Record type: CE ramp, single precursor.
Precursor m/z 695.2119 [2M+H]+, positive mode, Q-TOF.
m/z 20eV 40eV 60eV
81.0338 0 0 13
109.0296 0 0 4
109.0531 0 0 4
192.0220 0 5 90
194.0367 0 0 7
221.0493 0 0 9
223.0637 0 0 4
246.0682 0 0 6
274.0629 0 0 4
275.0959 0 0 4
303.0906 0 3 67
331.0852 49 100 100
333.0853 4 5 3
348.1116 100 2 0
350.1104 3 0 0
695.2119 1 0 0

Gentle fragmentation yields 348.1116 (C17H19ClN3O3+) as the main ion, while stronger fragmentation makes 331.0852 (C17H16ClN2O3+) the main ion.
{"fragments": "348.1116 C17H19ClN3O3+; 331.0852 C17H16ClN2O3+; 192.0220 C10H7ClNO+; 81.0338 C5H5O+", "formula": "C17H18ClN3O3", "smiles": "CN(C(=O)c1ccc(CN)o1)C1CCN(c2ccccc2Cl)C1=O", "name": "5-(aminomethyl)-N-[1-(2-chlorophenyl)-2-oxopyrrolidin-3-yl]-N-methylfuran-2-carboxamide"}
